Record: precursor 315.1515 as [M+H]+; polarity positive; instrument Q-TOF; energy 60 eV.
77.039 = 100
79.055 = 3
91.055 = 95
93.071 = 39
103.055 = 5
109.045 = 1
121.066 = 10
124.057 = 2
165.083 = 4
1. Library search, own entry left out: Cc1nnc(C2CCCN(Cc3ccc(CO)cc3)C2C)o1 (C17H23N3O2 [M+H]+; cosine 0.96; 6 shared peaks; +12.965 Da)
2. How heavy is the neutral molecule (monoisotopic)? 314.1431
3. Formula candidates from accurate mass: C18H19FN2O2 (+3.7 ppm), C15H20F6 (-8.6 ppm), C9H23ClN6O4 (-8.6 ppm); 40 CHNOPSFCl formulas within 10 ppm
4. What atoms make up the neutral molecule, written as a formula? C18H19FN2O2
5. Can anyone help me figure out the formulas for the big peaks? 165.083 C9H10FN2+
6. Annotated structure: O=C1NCCN(Cc2ccc(CO)cc2)C1c1ccccc1F
